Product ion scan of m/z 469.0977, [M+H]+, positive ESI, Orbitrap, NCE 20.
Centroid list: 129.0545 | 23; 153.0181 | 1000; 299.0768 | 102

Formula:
C20H20O13
Which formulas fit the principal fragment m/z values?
299.0768 C13H15O8+, 153.0181 C7H5O4+
What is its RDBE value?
11
Can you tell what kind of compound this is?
Benzoic acids and derivatives
Compound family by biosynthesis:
Shikimates and Phenylpropanoids > Phenolic acids (C6-C1) > Gallotannins
What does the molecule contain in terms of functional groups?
ester; phenol; alcohol; benzene ring
Putative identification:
Ginnalin a
Which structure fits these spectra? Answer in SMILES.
Oc1c(O)cc(C(=O)OCC2OCC(OC(=O)c3cc(O)c(O)c(O)c3)C(O)C2O)cc1O
Taxonomic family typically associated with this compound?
Sapindaceae
